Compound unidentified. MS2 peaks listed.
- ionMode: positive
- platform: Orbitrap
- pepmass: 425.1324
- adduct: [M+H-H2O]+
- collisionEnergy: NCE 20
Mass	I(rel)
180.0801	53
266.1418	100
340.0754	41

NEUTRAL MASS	442.1363
PRECURSOR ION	C23H22FN2O3S+
FRAGMENTS	266.1418 C17H18N2O+; 180.0801 C13H10N+
FORMULA	C23H23FN2O4S
RDBE	13
GROUPS	alcohol, sulfonamide, benzene ring, indole, aryl fluoride
SMILES	O=S(=O)(c1ccc(F)cc1)N(CCO)CC(O)Cn1c2ccccc2c2ccccc21
